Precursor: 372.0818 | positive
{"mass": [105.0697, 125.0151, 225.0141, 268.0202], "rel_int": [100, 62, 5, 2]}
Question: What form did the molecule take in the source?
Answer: [M+H]+
Question: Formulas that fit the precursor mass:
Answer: C20H18ClNO2S (-0.4 ppm), C15H15F2N3O4S (-1.6 ppm), C29H9N (+2.8 ppm), C13H21Cl2FN3O2P (+3.4 ppm); 68 CHNOPSFCl formulas within 5 ppm
Question: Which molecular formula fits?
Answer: C20H18ClNO2S
Question: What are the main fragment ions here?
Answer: 225.0141 C11H10ClOS+; 125.0151 C7H6Cl+; 105.0697 C8H9+
Question: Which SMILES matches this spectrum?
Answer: c1csc(C(=O)NC(C)c2ccccc2)c1OCc1ccc(Cl)cc1
Question: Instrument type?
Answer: Orbitrap ID-X
Question: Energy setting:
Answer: NCE 20%
